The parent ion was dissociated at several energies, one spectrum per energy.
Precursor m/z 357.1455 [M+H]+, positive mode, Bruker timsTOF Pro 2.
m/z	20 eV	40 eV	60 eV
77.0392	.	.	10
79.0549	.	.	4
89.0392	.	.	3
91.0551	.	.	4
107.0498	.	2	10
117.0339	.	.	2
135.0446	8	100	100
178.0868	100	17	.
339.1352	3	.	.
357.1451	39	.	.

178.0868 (C10H12NO2+) dominates at low energy and 135.0446 (C8H7O2+) at high energy.
Q: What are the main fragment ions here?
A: 178.0868 C10H12NO2+; 135.0446 C8H7O2+; 77.0392 C6H5+
Q: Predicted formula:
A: C19H20N2O5
Q: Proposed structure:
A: CN(CC(=O)Nc1ccc2c(c1)OCCO2)Cc1cccc(C(=O)O)c1
